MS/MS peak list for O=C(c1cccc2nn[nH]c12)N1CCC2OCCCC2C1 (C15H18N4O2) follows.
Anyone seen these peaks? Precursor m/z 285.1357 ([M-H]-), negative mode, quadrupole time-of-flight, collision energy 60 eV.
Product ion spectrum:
mz = { 88.0192, 89.0270, 90.0346, 116.0510, 117.0331, 118.0298, 118.0404, 144.0330, 145.0409, 146.0335, 171.0563, 197.0735, 257.1294, 285.1368 };
h = { 332, 1000, 433, 37, 871, 61, 221, 77, 40, 38, 20, 33, 55, 67 };
Ion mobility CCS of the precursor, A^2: 168.0
